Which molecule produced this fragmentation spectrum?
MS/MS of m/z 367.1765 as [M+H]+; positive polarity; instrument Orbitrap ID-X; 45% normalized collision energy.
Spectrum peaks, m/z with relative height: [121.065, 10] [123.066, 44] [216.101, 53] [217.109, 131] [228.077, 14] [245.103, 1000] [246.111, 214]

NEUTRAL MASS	366.1692
PRECURSOR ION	C20H23N4O3+
FRAGMENTS	245.103 C12H13N4O2+, 217.109 C11H13N4O+, 123.066 C5H7N4+
FORMULA	C20H22N4O3
RDBE	12
CLASS	Anisoles
GROUPS	methoxy; aniline nitrogen; benzene ring; pyrimidine
SMILES	COc1ccc(COc2ccc(Cc3cnc(N)nc3N)cc2OC)cc1
